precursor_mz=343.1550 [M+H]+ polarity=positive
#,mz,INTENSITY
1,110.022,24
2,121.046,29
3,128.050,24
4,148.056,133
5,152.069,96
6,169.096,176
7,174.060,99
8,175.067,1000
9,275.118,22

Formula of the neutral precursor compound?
C16H18F4N4
Peak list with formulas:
175.067 C10H8FN2+; 174.060 C10H7FN2+; 169.096 C6H12F3N2+; 152.069 C6H9F3N+; 148.056 C9H7FN+
Neutral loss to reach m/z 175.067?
C6H11F3N2
What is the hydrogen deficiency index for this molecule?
8
Translate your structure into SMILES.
Fc1ccc(C(NC2CCN(CC(F)(F)F)C2)c2ncc[nH]2)cc1
Best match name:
N-[(4-fluorophenyl)(1H-imidazol-2-yl)methyl]-1-(2,2,2-trifluoroethyl)pyrrolidin-3-amine
MS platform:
Bruker timsTOF Pro 2
CE:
20/40/60 eV combined
CCS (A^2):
171.9
